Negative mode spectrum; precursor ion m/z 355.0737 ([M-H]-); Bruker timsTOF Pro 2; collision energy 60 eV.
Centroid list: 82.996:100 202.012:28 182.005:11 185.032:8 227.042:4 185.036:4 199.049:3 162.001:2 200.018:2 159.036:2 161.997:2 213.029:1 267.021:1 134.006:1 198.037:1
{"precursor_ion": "C16H14F3N2O2S-", "formula": "C16H15F3N2O2S", "smiles": "O=C(Nc1cc(C(F)(F)F)ccc1N1CCOCC1)c1cccs1", "name": "N-[2-(morpholin-4-yl)-5-(trifluoromethyl)phenyl]thiophene-2-carboxamide"}
